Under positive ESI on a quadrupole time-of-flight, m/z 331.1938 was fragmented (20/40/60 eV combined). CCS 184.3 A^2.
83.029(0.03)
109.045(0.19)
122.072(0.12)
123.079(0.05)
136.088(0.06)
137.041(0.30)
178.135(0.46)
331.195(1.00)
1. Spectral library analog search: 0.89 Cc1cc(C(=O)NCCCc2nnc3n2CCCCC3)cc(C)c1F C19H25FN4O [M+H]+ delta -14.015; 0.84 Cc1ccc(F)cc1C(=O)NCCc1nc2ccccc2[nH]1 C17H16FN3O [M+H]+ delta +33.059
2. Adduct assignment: [M+H]+
3. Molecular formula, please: C18H23FN4O
4. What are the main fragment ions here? 137.041 C8H6FO+, 109.045 C7H6F+
5. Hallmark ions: 109.045 = fluorobenzyl
6. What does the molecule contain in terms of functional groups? amide, benzene ring, aryl fluoride
7. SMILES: Cc1ccc(C(=O)NCCCc2nnc3n2CCCCC3)cc1F
